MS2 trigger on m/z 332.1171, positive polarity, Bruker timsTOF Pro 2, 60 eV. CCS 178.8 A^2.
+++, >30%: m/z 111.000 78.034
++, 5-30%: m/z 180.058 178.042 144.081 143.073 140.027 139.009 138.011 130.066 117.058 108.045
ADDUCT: [M+H]+
FORMULA: C17H18ClN3O2
SMILES: COc1cccnc1C(=O)NC1CCN(c2ccc(Cl)cc2)C1
